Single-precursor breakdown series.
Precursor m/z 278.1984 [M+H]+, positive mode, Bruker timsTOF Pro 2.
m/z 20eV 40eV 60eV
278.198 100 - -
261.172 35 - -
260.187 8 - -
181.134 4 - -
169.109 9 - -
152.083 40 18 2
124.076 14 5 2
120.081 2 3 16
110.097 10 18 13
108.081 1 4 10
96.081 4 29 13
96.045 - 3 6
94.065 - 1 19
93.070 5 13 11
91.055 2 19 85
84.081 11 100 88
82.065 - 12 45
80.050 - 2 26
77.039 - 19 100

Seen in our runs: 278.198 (C14H24N5O+) tops the low-energy scan, 77.039 (C6H5+) tops the high-energy scan.
1. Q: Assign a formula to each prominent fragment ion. 261.172 C14H21N4O+, 152.083 C7H10N3O+, 124.076 C7H10NO+, 120.081 C8H10N+, 110.097 C7H12N+, 96.081 C6H10N+, 94.065 C6H8N+, 93.070 C7H9+
2. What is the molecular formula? C14H23N5O
3. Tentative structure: CCc1c(C(=O)NC2CC(N)C23CCC3)nnn1CC
